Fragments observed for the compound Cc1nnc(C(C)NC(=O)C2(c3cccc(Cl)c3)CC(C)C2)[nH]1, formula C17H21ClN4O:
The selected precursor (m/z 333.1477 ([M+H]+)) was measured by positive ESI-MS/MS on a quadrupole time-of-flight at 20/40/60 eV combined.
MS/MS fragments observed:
m/z 110.0722 y 49; m/z 115.0552 y 13; m/z 116.0627 y 13; m/z 125.0161 y 24; m/z 127.0553 y 3; m/z 128.0634 y 16; m/z 129.0707 y 50; m/z 137.0161 y 3; m/z 139.0318 y 5; m/z 143.0866 y 21; m/z 144.0944 y 46; m/z 151.0321 y 26; m/z 164.0379 y 4; m/z 179.0632 y 100; m/z 224.0847 y 5; m/z 333.1478 y 63
CCS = 181.7
